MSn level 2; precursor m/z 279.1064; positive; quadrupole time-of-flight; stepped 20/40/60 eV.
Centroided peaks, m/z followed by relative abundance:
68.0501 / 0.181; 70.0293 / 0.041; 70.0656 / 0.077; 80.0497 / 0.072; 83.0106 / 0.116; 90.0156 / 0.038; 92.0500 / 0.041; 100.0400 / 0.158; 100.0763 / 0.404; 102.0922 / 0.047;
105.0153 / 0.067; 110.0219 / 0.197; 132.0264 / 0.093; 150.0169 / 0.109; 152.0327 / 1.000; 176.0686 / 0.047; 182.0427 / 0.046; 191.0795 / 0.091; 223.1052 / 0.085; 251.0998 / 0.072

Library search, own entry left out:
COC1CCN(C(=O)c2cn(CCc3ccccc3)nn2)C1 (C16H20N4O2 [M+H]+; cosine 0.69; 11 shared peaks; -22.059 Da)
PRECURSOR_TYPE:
[M+H]+
Best-fit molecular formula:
C10H13F3N4O2
Which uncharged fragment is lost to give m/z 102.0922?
C5H2F3N3O
Resolved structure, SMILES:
c1c(C(=O)N2CCC(OC)C2)nnn1CC(F)(F)F
